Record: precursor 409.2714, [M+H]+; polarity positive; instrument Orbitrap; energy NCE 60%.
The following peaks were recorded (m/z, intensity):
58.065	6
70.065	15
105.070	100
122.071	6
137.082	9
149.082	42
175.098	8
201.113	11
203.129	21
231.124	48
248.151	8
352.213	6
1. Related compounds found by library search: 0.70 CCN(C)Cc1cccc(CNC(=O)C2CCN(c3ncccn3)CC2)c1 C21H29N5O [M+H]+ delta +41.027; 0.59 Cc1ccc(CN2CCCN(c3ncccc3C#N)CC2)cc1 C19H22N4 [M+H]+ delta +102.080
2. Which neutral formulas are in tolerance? C20H41O6P (+0.1 ppm), C15H34ClFN10 (+0.2 ppm), C23H32N6O (+0.9 ppm), C15H36N8O3S (+2.5 ppm), C17H34F2N6O3 (-4.7 ppm); 23 CHNOPSFCl formulas within 5 ppm
3. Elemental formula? C23H32N6O
4. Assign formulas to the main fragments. 248.151 C12H18N5O+, 231.124 C12H15N4O+, 203.129 C11H15N4+, 201.113 C11H13N4+, 149.082 C7H9N4+, 137.082 C6H9N4+, 105.070 C8H9+, 70.065 C4H8N+
5. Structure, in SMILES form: CC(NC(=O)C1CCN(c2cncnc2N2CCN(C)CC2)CC1)c1ccccc1
